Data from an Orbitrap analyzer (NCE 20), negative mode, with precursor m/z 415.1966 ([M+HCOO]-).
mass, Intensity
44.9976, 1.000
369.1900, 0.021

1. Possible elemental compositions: C18H25F3N4O (+0.9 ppm), C16H22N10O (+1.6 ppm), C16H30F3N2O2P (-3.5 ppm); 29 CHNOPSFCl formulas within 5 ppm
2. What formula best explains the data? C18H25F3N4O
3. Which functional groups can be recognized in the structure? urea, pyridine, pyrrolidine, trifluoromethyl
4. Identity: 1-{[2-(pyrrolidin-1-yl)pyridin-4-yl]methyl}-3-[4-(trifluoromethyl)cyclohexyl]urea
5. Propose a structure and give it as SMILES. O=C(NCc1ccnc(N2CCCC2)c1)NC1CCC(C(F)(F)F)CC1
